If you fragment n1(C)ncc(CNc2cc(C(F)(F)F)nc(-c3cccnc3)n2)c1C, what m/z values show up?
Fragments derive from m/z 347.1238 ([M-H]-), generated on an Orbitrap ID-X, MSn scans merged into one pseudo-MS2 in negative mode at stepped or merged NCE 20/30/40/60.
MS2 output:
+++, > 30 %: 65.0143 / 239.0548 [C10H6F3N4-]
++, 5–30 %: 68.9957 [CF3-] / 347.1232 [C16H14F3N6-]
+, ≤ 5 %: 40.0191 / 135.0176
